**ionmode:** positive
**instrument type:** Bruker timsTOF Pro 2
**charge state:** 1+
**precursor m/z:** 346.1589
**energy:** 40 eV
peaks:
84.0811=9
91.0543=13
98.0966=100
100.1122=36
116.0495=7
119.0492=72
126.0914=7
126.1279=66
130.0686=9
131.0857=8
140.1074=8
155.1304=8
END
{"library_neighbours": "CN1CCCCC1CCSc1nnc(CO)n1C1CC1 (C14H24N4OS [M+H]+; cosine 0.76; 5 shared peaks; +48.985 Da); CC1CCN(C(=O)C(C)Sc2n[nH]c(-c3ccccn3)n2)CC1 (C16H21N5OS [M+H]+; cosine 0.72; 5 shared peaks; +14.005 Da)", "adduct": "[M+H]+", "candidate_formulas": "C14H26ClF2NO4 (-0.6 ppm), C18H23N3O2S (+1.5 ppm), C11H26ClFN5O2P (+5.7 ppm), C14H27Cl2F2N3 (-9.8 ppm); 58 CHNOPSFCl formulas within 10 ppm", "formula": "C18H23N3O2S", "precursor_ion": "C18H24N3O2S+", "rdbe": "9", "smiles": "Cc1ccccc1-c1nnc(SC(C)C(=O)N2CCC(C)CC2)o1", "name": "2-{[5-(2-methylphenyl)-1,3,4-oxadiazol-2-yl]sulfanyl}-1-(4-methylpiperidin-1-yl)propan-1-one"}
